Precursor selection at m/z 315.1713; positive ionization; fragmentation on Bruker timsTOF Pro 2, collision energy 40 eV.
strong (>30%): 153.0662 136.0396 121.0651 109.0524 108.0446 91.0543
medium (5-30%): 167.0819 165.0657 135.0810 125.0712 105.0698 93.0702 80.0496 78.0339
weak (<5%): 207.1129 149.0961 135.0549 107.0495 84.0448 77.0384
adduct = [M+H]+
formula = C18H22N2O3
smiles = COc1ccccc1C(C)(C)CNC(=O)c1ccn(C)c(=O)c1
name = N-[2-(2-methoxyphenyl)-2-methylpropyl]-1-methyl-2-oxo-1,2-dihydropyridine-4-carboxamide
